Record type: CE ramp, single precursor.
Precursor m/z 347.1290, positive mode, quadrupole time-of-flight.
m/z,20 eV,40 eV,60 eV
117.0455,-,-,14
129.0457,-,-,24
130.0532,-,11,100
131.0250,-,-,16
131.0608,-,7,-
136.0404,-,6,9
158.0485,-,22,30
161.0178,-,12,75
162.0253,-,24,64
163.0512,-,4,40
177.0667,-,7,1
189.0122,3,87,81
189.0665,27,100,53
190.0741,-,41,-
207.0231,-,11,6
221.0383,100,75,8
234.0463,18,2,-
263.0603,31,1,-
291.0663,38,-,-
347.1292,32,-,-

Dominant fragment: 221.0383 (C10H9N2O2S+) at low energy, 130.0532 (C8H6N2+) at high energy.
{"adduct": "[M+H]+", "fragments": "291.0663 C11H11N6O2S+, 221.0383 C10H9N2O2S+, 207.0231 C9H7N2O2S+, 189.0665 C10H9N2O2+, 189.0122 C9H5N2OS+, 163.0512 C8H7N2O2+, 162.0253 C8H6N2S+, 161.0178 C8H5N2S+", "formula": "C15H18N6O2S", "smiles": "CC(C)(C)n1nnnc1SCc1cn2cccc(C(=O)OC)c2n1"}
